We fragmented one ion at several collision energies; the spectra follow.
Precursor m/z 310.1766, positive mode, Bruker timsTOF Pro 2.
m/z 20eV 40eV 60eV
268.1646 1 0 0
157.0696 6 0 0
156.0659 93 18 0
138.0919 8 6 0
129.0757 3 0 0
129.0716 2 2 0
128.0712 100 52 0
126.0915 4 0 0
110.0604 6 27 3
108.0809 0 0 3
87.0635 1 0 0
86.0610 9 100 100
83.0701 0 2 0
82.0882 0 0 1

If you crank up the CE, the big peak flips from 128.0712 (C6H10NO2+) to 86.0610 (C4H8NO+).
ADDUCT	[M+H]+
FRAGMENTS	156.0659 C7H10NO3+; 128.0712 C6H10NO2+; 110.0604 C6H8NO+; 86.0610 C4H8NO+
FORMULA	C15H23N3O4
SMILES	CCc1noc(CC)c1CNC(=O)C1COCCN1C(C)=O
NAME	4-acetyl-N-[(3,5-diethyl-1,2-oxazol-4-yl)methyl]morpholine-3-carboxamide
